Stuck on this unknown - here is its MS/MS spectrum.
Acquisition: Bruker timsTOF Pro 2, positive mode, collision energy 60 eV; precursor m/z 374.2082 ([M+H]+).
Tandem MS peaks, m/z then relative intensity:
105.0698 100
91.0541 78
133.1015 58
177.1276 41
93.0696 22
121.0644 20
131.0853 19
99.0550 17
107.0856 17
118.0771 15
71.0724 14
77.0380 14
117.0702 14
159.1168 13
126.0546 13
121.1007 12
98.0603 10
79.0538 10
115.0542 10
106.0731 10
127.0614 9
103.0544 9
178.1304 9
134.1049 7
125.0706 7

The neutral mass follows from [M+H]+ as 374.2082 - 1.0073 = 373.2009 Da.
There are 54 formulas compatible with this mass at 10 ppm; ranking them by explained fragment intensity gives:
C13H27N9O2S +0.2 ppm, 100%
C20H27N3O4 +2.1 ppm, 100%
C14H28N7O3P +4.8 ppm, 100%
Result: C20H27N3O4 (+2.1 ppm, RDBE 9). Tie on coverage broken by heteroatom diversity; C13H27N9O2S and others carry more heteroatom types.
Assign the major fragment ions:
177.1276 C12H17O+, loss of C8H11N3O3
133.1015 C10H13+, loss of C10H15N3O4
131.0853 C10H11+, loss of C10H17N3O4
121.0644 C8H9O+, loss of C12H19N3O3
105.0698 C8H9+, loss of C12H19N3O4
93.0696 C7H9+, loss of C13H19N3O4
91.0541 C7H7+, loss of C13H21N3O4
Portions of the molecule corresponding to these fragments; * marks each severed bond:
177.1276 *C(C)Oc1ccc(C(C)(C)C)cc1
133.1015 *c1ccc(C(C)(C)C)cc1
131.0853 *c1ccc(C(C)(C)C)cc1
121.0644 *c1ccc(OC(*)C)cc1
Identification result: 2-(4-tert-butylphenoxy)-N-methyl-N-{[(5-methyl-1,2-oxazol-3-yl)carbamoyl]methyl}propanamide (C20H27N3O4) with SMILES Cc1cc(NC(=O)CN(C)C(=O)C(C)Oc2ccc(C(C)(C)C)cc2)no1.
